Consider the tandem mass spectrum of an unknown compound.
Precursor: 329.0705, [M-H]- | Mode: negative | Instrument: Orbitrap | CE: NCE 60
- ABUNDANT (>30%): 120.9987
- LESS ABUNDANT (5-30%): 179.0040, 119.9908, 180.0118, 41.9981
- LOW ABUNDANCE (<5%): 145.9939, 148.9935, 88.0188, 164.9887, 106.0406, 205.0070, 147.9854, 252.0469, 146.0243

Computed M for [M-H]-: 329.0705 + 1.0073 = 330.0778
There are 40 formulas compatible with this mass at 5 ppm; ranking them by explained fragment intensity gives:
C9H15N8O2PS +0.4 ppm, 100%
C15H14N4O3S -2.7 ppm, 100%
C10H15ClN8OS -0.1 ppm, 99%
C10H14F4N4O2S +1.3 ppm, 95%
Tied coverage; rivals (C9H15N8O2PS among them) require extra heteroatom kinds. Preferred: C15H14N4O3S, -2.7 ppm, RDBE 11.
Fragment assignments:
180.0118 C8H6NO2S-, loss of C7H7N3O
145.9939 C7H2N2S-, loss of C8H11N2O3
120.9987 C6H3NS-, loss of C9H10N3O3
119.9908 C6H2NS-, loss of C9H11N3O3
41.9981 CNO-, loss of C14H13N3O2S; cyanate
Spectrum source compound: C(=O)(OC)c1cc2[nH]c(C(=O)N3Cc4cnn(C)c4C3)cc2s1, C15H14N4O3S.
